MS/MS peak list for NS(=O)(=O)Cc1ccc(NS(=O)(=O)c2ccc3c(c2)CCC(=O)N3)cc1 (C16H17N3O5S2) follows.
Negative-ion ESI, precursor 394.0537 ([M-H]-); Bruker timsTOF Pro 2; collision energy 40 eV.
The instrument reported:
<mz_values>330.0912 161.0481 313.0643 145.0534 79.9807 210.0220 209.0150 266.1306 249.1032 250.1095 121.0772</mz_values>
<intensity_values>100 49 47 43 28 26 22 7 5 4 3</intensity_values>
